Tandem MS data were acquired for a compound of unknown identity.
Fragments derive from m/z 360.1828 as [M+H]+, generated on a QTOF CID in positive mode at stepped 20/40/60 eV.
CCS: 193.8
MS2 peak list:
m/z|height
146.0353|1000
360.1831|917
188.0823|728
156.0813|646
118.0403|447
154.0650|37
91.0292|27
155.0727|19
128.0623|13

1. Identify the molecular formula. C21H21N5O
2. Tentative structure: c1nc2c(cnn2C(C)C)cc1C(=O)NCCc1cccc2cccnc12
